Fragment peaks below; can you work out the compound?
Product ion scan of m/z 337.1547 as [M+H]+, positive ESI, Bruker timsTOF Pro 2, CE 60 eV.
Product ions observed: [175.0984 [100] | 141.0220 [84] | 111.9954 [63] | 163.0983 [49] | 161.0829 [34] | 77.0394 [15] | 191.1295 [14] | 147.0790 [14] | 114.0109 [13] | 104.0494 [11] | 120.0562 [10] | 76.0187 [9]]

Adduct [M+H]+ -> M = 337.1547 - 1.0073 = 336.1474 Da
Elemental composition C15H21ClN6O (+2.6 ppm, RDBE 8), picked from 53 formulas within 10 ppm.
Fragment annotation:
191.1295 C10H15N4+, loss of C5H7ClN2O
175.0984 C9H11N4+, loss of C6H11ClN2O
163.0983 C8H11N4+, loss of C7H11ClN2O
161.0829 C8H9N4+, loss of C7H13ClN2O
141.0220 C6H6ClN2+, loss of C9H16N4O
111.9954 C5H3ClN+, loss of C10H19N5O
77.0394 C6H5+, loss of C9H17ClN6O
Which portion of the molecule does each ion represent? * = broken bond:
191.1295 *CC1CC(c2nnc(N(C)C)[nH]2)CC1*
175.0984 *C1CC(c2nnc(N(C)C)[nH]2)CC1*
141.0220 *CNc1ccc(Cl)cn1
111.9954 *c1ccc(Cl)cn1
Formula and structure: C15H21ClN6O; CN(C)c1nnc(C2CC(O)C(CNc3ccc(Cl)cn3)C2)[nH]1
